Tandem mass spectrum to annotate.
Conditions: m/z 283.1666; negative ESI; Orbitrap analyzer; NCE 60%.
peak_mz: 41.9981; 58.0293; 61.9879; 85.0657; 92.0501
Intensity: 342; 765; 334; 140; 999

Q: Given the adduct [M-H]-, what is the neutral mass? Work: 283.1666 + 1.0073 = 284.1739 Da.
With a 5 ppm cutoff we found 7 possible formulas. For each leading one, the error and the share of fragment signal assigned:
C14H24N2O4 +0.9 ppm, 100%
C12H26F2N2OS +1.7 ppm, 48%
C11H25FN2O5 -3.1 ppm, 48%
C15H20N6 -3.8 ppm, 39%
C8H25N6O3P +4.6 ppm, 61%
C14H24N2O4 is favoured by the fragmentation data (+0.9 ppm; RDBE 4).
Candidate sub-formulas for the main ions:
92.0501 C6H6N-, loss of C8H17NO4
85.0657 C5H9O-, loss of C9H14N2O3
58.0293 C2H4NO-, loss of C12H19NO3
41.9981 CNO-, loss of C13H23NO3; cyanate
Compound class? Amino acids, peptides, and analogues
It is Oseltamivir acid, C14H24N2O4; SMILES string CCC(CC)OC1C=C(C(=O)O)CC(N)C1NC(C)=O.
